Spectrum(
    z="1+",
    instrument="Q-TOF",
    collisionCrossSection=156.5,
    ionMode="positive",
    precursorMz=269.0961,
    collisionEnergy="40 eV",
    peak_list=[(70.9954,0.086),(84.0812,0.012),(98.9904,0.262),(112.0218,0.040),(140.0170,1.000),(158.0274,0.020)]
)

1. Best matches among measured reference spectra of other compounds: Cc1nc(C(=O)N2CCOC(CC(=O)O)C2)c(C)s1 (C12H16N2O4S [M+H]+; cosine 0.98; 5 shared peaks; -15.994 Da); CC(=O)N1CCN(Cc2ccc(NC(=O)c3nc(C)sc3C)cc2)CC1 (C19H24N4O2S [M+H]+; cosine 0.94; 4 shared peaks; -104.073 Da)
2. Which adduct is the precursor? [M+H]+
3. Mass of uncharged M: 268.0882
4. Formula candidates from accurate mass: C12H16N2O3S (+2.5 ppm), C11H18ClFO4 (+3.9 ppm), C11H21ClO3S (-4.4 ppm), C10H18FO5P (+4.6 ppm); 28 CHNOPSFCl formulas within 10 ppm
5. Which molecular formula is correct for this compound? C12H16N2O3S
6. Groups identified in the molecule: carboxylic acid, amide, piperidine, thiazole
7. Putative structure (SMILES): Cc1nc(C(=O)N2CCCC(C(=O)O)C2)c(C)s1
